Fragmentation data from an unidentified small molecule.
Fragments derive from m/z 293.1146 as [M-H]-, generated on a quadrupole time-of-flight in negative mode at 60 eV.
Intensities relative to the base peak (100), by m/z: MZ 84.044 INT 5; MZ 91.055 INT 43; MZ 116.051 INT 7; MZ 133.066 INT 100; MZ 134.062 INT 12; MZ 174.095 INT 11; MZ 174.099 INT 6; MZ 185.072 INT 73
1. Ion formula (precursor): C14H17N2O5-
2. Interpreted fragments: 185.072 C11H9N2O-, 134.062 C8H8NO-, 116.051 C8H6N-, 91.055 C7H7-, 84.044 C4H6NO-
3. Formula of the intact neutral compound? C14H18N2O5
4. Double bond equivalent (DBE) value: 7
5. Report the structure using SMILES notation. COCC(C)(NC(=O)c1ccc(C)c(C(=O)O)c1)C(N)=O
